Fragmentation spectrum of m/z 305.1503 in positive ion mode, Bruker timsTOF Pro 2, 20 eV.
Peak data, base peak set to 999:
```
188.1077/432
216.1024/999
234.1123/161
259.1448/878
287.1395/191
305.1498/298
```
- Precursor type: [M+H]+
- Formulas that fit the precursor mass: C16H20N2O4 (+2.4 ppm), C14H25O5P (-3.1 ppm), C16H20F4O (-6.6 ppm), C17H21FN2S (+6.8 ppm), C11H18F2N6O2 (-9.6 ppm); 29 CHNOPSFCl formulas within 10 ppm
- What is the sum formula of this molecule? C16H20N2O4
- Looking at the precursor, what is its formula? C16H21N2O4+
- Peak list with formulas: 287.1395 C16H19N2O3+; 259.1448 C15H19N2O2+; 216.1024 C13H14NO2+; 188.1077 C12H14NO+
- Candidate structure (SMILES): Cc1ccc(N2CCC(C(=O)N(C)CC(=O)O)C2=O)cc1C
